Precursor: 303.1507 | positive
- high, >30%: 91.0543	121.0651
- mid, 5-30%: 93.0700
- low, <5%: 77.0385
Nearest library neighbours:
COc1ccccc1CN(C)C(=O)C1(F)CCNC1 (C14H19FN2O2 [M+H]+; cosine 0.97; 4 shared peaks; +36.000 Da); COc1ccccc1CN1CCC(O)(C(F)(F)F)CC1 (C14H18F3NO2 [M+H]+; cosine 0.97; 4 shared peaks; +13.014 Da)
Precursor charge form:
[M+H]+
Formula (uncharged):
C17H19FN2O2
Neutral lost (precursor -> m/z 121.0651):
C9H11FN2O
What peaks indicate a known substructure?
91.0543 = benzyl/tropylium; 77.0385 = phenyl
Hydrogen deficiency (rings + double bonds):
9
Substructure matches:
methoxy, urea, benzene ring, aryl fluoride
Candidate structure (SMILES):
COc1ccccc1CNC(=O)NCCc1ccc(F)cc1
Identified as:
1-[2-(4-fluorophenyl)ethyl]-3-[(2-methoxyphenyl)methyl]urea
Which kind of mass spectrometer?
Bruker timsTOF Pro 2
Collision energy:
40 eV
Collision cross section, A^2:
161.9
